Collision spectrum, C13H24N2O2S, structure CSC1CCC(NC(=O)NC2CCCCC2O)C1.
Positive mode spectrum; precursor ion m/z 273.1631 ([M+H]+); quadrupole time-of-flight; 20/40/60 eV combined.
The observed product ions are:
{116.1075 : 1000 <C6H14NO+> | 132.0846 : 728 <C6H14NS+> | 98.0970 : 629 <C6H12N+> | 81.0705 : 298 <C6H9+> | 115.0581 : 250 <C6H11S+> | 67.0550 : 162 <C5H7+> | 273.1638 : 123 <C13H25N2O2S+> | 79.0550 : 94 <C6H7+> | 225.1605 : 33 <C12H21N2O2+>}
